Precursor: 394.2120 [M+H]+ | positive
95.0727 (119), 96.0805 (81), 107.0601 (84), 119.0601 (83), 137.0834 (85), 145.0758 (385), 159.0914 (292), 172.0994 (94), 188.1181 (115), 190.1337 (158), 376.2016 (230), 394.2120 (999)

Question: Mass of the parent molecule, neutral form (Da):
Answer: 393.2052
Question: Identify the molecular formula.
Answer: C23H27N3O3
Question: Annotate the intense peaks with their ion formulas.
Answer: 376.2016 C23H26N3O2+, 190.1337 C11H16N3+, 159.0914 C10H11N2+, 145.0758 C9H9N2+, 95.0727 C6H9N+
Question: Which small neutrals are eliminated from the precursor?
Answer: H2O (water) to 376.2016
Question: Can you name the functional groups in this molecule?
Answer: amide, benzene ring, pyridine, pyrrolidine
Question: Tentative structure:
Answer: CC1(C)Cc2cccc(OCC(=O)N3CCC4CN(c5ccccn5)CC43)c2O1
Question: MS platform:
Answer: Orbitrap ID-X
Question: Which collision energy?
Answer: NCE 20/45/60 merged
